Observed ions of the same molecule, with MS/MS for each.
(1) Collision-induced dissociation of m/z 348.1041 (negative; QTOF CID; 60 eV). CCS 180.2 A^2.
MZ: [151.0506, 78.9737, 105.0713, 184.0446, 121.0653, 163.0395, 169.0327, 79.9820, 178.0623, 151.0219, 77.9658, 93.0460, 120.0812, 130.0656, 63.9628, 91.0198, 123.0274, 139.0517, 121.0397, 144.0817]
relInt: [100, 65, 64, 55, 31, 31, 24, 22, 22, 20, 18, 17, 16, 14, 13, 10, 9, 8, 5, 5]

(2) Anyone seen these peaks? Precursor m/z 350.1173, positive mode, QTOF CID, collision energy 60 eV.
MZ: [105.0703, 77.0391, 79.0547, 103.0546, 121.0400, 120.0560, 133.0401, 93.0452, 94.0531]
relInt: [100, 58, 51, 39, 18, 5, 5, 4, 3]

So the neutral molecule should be 349.1114 from 348.1041 as [M-H]-, 349.1100 from 350.1173 as [M+H]+.
FORMULA	C16H19N3O4S
FRAGMENTS	from the [M+H]+ precursor, 121.0400 C6H5N2O+, 120.0560 C6H6N3+, 105.0703 C8H9+, 103.0546 C8H7+, 77.0391 C6H5+
SMILES	c1cc(S(=O)(=O)N2CC(c3cc(C(=O)OC)[nH]n3)C2)c(C)cc1C
